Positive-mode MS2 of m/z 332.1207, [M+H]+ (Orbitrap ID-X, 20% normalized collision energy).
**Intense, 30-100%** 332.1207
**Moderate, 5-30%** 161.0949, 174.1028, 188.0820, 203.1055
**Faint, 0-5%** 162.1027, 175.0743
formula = C17H15F2N3O2
smiles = CCn1c(NC(=O)COc2ccc(F)cc2F)nc2ccccc21
